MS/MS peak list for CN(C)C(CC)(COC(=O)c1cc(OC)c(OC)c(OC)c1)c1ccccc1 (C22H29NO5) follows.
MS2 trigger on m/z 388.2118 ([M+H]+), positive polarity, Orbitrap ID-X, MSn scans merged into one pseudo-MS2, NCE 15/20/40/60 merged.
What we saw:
above 30% of base peak: 46.065 [C2H8N+] 91.054 [C7H7+] 131.085 [C10H11+] 154.062 [C8H10O3+] 195.065 [C10H11O4+] 213.076 [C10H13O5+] 343.154 [C20H23O5+]. 5-30%: 53.038 65.038 [C5H5+] 81.033 111.044 139.039 139.075 [C8H11O2+] 152.047 [C8H8O3+] 169.086 [C9H13O3+] 198.052 [C9H10O5+].
